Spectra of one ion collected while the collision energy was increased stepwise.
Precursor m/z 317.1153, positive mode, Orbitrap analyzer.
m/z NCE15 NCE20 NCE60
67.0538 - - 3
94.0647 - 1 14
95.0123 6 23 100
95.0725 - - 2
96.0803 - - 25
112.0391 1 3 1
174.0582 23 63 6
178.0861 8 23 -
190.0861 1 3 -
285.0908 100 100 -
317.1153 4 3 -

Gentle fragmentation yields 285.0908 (C12H17N2O4S+) as the main ion, while stronger fragmentation makes 95.0123 (C5H3O2+) the main ion.
Selected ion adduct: [M+H]+. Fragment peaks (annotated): 285.0908 C12H17N2O4S+; 178.0861 C10H12NO2+; 174.0582 C7H12NO2S+; 96.0803 C6H10N+; 95.0123 C5H3O2+; 94.0647 C6H8N+. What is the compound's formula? C13H20N2O5S. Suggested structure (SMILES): COC1(CNC(=O)c2ccoc2)CCN(S(C)(=O)=O)CC1.
